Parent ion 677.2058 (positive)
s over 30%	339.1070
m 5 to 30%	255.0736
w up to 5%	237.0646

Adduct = [2M+H]+
Formula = C15H13F3N4O2
Instrument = Bruker timsTOF Pro 2
Collision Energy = 20 eV
Ccs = 235.9
